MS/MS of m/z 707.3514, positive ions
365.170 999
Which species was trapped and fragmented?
[2M+Na]+
Suggest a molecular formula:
C17H22N6O2
Assign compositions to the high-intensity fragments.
365.170 C17H22N6NaO2+
Which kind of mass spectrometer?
Bruker timsTOF Pro 2
CE:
20 eV
Collision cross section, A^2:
255.1
